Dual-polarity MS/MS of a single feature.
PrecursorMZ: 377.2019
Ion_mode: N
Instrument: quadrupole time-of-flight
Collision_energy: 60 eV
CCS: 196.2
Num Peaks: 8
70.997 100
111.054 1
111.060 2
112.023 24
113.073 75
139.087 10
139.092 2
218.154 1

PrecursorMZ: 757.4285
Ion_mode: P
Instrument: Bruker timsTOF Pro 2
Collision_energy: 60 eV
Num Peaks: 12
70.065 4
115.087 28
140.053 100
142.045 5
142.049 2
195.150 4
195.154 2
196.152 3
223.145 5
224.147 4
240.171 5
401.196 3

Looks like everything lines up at 378.2092 from 377.2019 as [M-H]-; 378.2106 from 757.4285 as [2M+H]+ neutral.
{"formula": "C19H30N4O2S", "fragments": "from the [2M+H]+ precursor, 240.171 C12H22N3O2+, 195.150 C11H19N2O+, 140.053 C7H10NS+, 115.087 C5H11N2O+, 70.065 C4H8N+", "smiles": "Cc1nc(C)c(C(C)NC(=O)C2CCCN2C(=O)NC2CCCCC2)s1"}
